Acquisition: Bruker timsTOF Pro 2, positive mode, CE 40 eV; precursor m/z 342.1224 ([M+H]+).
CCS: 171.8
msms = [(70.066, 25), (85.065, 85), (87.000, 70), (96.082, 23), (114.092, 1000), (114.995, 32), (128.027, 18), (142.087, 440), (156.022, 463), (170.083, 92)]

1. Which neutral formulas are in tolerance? C15H20ClN3O4 (+2.6 ppm), C12H17FN7O2P (-4.1 ppm), C9H21ClN7O3P (+5.6 ppm), C12H24ClN3O4S (-7.3 ppm), C12H20FNO9 (+8.5 ppm); 63 CHNOPSFCl formulas within 10 ppm
2. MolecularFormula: C15H20ClN3O4
3. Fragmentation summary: 170.083 C8H12NO3+; 156.022 C7H7ClNO+; 142.087 C7H12NO2+; 114.092 C6H12NO+; 85.065 C5H9O+
4. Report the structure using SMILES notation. COc1ncc(CNC(=O)CN2CCCCC(O)C2=O)cc1Cl
